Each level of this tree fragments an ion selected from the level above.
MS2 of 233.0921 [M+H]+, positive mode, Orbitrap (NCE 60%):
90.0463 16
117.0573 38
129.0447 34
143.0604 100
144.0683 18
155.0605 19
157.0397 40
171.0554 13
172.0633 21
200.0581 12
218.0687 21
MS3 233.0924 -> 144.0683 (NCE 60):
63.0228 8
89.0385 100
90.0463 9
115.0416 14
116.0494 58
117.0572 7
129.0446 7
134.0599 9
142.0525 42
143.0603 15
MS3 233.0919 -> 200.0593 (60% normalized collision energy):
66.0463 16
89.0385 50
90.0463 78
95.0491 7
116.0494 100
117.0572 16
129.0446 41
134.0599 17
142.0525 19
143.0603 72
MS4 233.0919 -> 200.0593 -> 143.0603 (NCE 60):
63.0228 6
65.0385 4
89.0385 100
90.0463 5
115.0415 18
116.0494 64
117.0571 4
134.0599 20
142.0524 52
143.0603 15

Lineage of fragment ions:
C12H13N2O3+ -(C3H5O3)-> C9H8N2+
C12H13N2O3+ -(CH5O)-> C11H8N2O2+ -(C2HO2)-> C9H7N2+
FORMULA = C12H12N2O3
SMILES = COc1ccc(C)cc1-n1ccc(C(=O)O)n1
